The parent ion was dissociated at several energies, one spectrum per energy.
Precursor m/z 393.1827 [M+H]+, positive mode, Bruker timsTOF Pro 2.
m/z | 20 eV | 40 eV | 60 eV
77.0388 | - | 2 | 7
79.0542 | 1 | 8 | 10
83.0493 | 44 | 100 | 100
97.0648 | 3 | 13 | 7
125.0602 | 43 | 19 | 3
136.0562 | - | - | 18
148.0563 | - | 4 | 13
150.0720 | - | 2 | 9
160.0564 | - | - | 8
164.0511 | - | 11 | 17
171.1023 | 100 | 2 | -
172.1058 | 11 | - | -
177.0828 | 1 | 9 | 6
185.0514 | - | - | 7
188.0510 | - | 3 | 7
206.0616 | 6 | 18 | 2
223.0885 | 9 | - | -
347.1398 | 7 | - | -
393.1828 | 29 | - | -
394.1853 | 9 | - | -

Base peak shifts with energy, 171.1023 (C9H15O3+) first, then 83.0493 (C5H7O+) at the top of the ramp.
Question: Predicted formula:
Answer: C20H25FN2O5
Question: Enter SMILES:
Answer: CCOC1COCCC1CC(=O)NC(Cc1c[nH]c2cc(F)ccc12)C(=O)O
